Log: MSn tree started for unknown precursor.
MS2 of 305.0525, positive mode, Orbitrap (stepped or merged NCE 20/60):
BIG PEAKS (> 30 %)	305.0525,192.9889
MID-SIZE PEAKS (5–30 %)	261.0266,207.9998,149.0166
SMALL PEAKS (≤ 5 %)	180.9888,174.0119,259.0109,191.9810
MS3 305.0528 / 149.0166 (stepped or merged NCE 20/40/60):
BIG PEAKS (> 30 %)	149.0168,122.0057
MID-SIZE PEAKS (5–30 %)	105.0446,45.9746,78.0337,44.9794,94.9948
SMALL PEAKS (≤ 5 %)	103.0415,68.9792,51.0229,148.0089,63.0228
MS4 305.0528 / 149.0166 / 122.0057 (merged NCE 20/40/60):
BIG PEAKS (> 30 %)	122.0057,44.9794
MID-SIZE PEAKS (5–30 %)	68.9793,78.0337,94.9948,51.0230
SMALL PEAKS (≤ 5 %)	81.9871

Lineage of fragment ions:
C13H13N4OS2+, minus C6H8N2OS gives C7H5N2S+, minus CHN gives C6H4NS+
- Precursor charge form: [M+H]+
- Assigned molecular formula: C13H12N4OS2
- Proposed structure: c1cc(-c2csc(N3CCOCC3)n2)cc2nsnc12
